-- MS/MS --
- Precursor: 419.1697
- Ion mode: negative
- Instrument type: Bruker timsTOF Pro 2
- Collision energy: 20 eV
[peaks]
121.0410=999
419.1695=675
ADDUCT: [M-H]-
FORMULA: C21H23F3N4O2
GROUPS: amide, tertiary amine, benzene ring, pyridine, piperazine, trifluoromethyl
SMILES: O=C(NCCC(=O)N1CCN(Cc2cccc(C(F)(F)F)c2)CC1)c1ccncc1
